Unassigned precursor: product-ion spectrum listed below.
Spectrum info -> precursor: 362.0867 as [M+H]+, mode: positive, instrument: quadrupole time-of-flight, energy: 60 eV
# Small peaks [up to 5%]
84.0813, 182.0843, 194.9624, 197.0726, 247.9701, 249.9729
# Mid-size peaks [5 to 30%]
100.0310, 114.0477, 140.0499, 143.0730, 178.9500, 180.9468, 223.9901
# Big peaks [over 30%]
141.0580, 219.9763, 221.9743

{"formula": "C17H20BrN3O", "name": "1-(6-bromo-2-methylquinoline-4-carbonyl)-N-methylpiperidin-3-amine", "smiles": "CNC1CCCN(C(=O)c2cc(C)nc3ccc(Br)cc23)C1"}
